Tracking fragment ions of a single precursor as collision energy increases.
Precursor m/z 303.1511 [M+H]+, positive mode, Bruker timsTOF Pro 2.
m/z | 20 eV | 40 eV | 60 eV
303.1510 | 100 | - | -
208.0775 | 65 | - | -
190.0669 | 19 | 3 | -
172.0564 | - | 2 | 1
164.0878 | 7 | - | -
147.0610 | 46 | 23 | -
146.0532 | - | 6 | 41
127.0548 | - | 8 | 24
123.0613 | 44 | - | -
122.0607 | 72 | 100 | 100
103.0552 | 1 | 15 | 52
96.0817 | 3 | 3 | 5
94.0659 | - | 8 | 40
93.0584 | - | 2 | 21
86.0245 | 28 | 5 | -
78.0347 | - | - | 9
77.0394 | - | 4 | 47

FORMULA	C17H19FN2O2
SMILES	Cc1ccn(C)c1C(=O)N1CC(O)CC1c1cccc(F)c1
